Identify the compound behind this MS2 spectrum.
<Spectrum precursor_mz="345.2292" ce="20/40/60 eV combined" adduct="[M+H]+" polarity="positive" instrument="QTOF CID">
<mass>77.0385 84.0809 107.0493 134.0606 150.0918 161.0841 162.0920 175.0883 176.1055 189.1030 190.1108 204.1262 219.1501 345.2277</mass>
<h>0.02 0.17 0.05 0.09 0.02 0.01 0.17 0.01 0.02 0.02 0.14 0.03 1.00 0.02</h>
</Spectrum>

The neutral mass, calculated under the [M+H]+ assumption, is 345.2292 - 1.0073 = 344.2219 Da.
Accurate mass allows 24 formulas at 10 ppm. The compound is C19H28N4O2 (+2.0 ppm, 8 rings plus double bonds).
Fragment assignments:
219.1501 C13H19N2O+, loss of C6H10N2O
190.1108 C11H14N2O+, loss of C8H15N2O
162.0920 C10H12NO+, loss of C9H17N3O
134.0606 C8H8NO+, loss of C11H21N3O
107.0493 C7H7O+, loss of C12H22N4O
84.0809 C5H10N+, loss of C14H19N3O2
Suggested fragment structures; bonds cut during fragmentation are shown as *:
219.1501 *C(C)N1CCN(c2cccc(OC)c2)CC1
190.1108 *N1CCN(c2cccc(OC)c2)CC1
107.0493 *c1cccc(OC)c1
The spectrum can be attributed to 1-(3-methoxyphenyl)-4-{1-[5-(2-methylpropyl)-1,3,4-oxadiazol-2-yl]ethyl}piperazine, C19H28N4O2, COc1cccc(N2CCN(C(C)c3nnc(CC(C)C)o3)CC2)c1.
